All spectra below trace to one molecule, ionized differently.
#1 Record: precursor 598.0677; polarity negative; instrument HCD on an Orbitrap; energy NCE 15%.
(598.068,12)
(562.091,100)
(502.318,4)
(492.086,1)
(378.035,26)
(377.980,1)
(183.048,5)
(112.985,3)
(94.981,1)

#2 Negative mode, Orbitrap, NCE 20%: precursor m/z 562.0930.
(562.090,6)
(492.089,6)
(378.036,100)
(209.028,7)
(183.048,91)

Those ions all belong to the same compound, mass 563.0983 from 598.0677 as [M+Cl]-, 563.1003 from 562.0930 as [M-H]-.
1. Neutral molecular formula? C25H20F7NO4S
2. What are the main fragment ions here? from the [M-H]- precursor, 492.089 C22H17F7NO2S-; 209.028 C10H9O3S-; 183.048 C9H11O2S-
3. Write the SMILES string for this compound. c1(C(O)(C(F)(F)F)C(F)(F)F)ccc(-c2ccc(NC(=O)Cc3ccc(S(=O)(=O)CC)cc3)cc2)c(F)c1
